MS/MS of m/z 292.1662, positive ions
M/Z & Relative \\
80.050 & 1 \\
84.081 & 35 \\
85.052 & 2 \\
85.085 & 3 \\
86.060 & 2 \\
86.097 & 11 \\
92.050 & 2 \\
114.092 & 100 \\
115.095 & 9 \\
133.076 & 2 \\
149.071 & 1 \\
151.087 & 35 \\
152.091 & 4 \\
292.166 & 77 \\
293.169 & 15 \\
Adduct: [M+H]+
Candidate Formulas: C15H21N3O3 (+2.2 ppm), C10H22ClN7O (+5.1 ppm), C10H21F4N3O2 (+6.6 ppm), C12H25N3O3S (-9.4 ppm); 14 CHNOPSFCl formulas within 10 ppm
Formula: C15H21N3O3
Precursor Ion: C15H22N3O3+
Smiles: CCN1CCOC(C(=O)N2CCOc3nc(C)ccc32)C1
Instrument: Bruker timsTOF Pro 2
Collision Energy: 20/40/60 eV combined
Ccs: 168.9
